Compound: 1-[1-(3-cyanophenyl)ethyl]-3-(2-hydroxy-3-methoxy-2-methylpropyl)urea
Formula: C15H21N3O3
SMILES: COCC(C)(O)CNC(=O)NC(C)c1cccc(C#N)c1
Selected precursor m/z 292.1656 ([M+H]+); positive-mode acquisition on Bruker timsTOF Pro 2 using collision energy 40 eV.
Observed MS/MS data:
strong (>30%): 70.0663 85.0655 102.0921 103.0550 130.0659
medium (5-30%): 73.0657 113.0724 120.1020
weak (<5%): 77.0385
CCS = 169.5
